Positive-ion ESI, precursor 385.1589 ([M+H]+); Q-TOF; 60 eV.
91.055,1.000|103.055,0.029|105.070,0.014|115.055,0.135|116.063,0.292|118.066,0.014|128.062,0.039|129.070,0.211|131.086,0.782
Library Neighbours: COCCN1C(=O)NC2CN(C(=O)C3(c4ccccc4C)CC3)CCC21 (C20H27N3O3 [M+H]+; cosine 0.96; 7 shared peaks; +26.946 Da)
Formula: C21H24N2O3S
Smiles: Cc1ccccc1C1(C(=O)N2CCN(S(C)(=O)=O)c3ccccc3C2)CC1
